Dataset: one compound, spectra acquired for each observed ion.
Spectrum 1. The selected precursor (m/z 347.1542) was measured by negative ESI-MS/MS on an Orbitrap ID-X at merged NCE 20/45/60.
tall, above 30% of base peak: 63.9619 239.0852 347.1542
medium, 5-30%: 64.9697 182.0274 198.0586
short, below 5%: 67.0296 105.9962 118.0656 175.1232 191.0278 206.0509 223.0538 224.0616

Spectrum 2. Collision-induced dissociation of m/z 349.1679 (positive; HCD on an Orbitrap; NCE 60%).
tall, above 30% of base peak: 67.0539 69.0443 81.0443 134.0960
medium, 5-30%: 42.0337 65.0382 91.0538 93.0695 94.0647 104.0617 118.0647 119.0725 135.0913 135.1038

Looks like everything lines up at 348.1615 from 347.1542 as [M-H]-; 348.1606 from 349.1679 as [M+H]+ neutral.
formula	C17H24N4O2S
fragments	from the [M+H]+ precursor, 134.0960 C9H12N+; 119.0725 C8H9N+; 81.0443 C4H5N2+; 69.0443 C3H5N2+; 67.0539 C5H7+
smiles	Cc1ccc(S(=O)(=O)NC2CC(Cn3cccn3)C2)cc1N(C)C
